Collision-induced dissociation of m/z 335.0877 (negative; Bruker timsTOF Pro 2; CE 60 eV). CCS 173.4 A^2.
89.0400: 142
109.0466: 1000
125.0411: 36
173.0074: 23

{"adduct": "[M-H]-", "formula": "C16H17FN2O3S", "smiles": "CNC(=O)C(NS(=O)(=O)c1cc(F)ccc1C)c1ccccc1"}
